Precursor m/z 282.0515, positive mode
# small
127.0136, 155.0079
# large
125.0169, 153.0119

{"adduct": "[M+H]+", "formula": "C12H9F2N3OS", "groups": "amide, thioether, benzene ring, pyrimidine, aryl fluoride", "smiles": "c1(F)ccc(NC(=O)CSc2ncccn2)cc1F", "name": "N-(3,4-difluorophenyl)-2-(pyrimidin-2-ylsulfanyl)acetamide", "instrument": "Bruker timsTOF Pro 2", "collision_energy": "20 eV", "ccs": "160.5"}
